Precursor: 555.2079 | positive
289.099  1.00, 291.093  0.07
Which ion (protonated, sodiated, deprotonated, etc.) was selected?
[2M+Na]+
What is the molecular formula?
C13H18N2O2S
Which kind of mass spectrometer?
Bruker timsTOF Pro 2
CE:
40 eV
Collision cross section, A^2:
227.2
